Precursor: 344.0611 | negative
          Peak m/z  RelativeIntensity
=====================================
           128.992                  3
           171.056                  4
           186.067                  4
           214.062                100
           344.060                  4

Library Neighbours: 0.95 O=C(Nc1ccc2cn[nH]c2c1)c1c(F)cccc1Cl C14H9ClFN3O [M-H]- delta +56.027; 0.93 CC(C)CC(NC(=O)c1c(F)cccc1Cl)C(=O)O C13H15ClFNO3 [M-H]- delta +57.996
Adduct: [M-H]-
Neutral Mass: 345.0680
Formula: C17H13ClFN3O2
Fragments: 214.062 C11H8N3O2-, 186.067 C10H8N3O-, 171.056 C10H7N2O-
Smiles: O=C(CNC(=O)c1c(F)cccc1Cl)Nc1cccc2[nH]ccc12
Instrument: Bruker timsTOF Pro 2
Collision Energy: 20 eV
Ccs: 179.0
